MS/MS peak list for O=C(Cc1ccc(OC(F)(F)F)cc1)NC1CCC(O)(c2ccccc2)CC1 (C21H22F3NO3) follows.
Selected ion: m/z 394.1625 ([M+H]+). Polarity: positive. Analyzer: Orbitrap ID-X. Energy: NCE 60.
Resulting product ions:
strong (>30%): 91.0539
medium (5-30%): 79.0539 129.0696 142.0775 157.1009 175.0365
weak (<5%): 105.0332 115.0540
